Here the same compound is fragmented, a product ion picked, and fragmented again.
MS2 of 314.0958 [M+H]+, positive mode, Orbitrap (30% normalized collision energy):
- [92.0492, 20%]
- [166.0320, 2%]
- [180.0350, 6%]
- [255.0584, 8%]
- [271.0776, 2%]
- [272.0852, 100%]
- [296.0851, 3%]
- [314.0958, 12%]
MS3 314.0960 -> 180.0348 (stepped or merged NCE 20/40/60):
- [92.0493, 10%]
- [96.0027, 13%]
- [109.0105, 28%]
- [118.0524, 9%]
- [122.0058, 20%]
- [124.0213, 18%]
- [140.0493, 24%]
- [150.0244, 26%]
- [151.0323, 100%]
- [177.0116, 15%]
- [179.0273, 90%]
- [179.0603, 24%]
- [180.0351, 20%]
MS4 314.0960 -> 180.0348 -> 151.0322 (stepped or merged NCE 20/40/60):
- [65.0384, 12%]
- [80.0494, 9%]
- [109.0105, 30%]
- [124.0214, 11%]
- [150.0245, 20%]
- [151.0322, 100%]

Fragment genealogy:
C16H16N3O2S+ -(C8H8NO)-> C8H8N2OS+ -(CHO)-> C7H7N2S+
Q: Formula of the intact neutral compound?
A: C16H15N3O2S
Q: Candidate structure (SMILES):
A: c1ccc2sc(N(Cc3cccnc3)C(C)=O)nc2c1OC
